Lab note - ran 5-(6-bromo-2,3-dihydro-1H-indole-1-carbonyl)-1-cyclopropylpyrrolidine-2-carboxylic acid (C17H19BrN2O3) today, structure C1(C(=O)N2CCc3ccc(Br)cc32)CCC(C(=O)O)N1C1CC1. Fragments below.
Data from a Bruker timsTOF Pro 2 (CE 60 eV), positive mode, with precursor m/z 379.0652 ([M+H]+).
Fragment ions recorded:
m/e | Abundance | Ion
68.0497 | 42 | C4H6N+
80.0495 | 31 | C5H6N+
81.0703 | 15 | C6H9+
93.0573 | 17 | C6H7N+
108.0813 | 100 | C7H10N+
126.0920 | 18 | C7H12NO+
145.0526 | 10 | C9H7NO+
154.0865 | 71 | C8H12NO2+
